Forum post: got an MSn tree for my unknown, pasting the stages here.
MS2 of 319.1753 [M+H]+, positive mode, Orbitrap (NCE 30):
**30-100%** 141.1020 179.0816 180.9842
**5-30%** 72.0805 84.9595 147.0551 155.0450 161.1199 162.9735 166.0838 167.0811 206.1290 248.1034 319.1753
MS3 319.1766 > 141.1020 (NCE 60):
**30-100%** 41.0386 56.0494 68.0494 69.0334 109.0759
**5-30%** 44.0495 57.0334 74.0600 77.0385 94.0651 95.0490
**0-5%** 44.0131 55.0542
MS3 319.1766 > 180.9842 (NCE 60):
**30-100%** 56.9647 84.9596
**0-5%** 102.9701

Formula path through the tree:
C16H23N4O3+ -(C9H10N2O2)-> C7H13N2O+
Question: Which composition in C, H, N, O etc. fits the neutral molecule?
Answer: C16H22N4O3
Question: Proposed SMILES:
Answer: COCCc1ccnc(NC(=O)N2CC(NC(=O)C3CC3)C2)c1
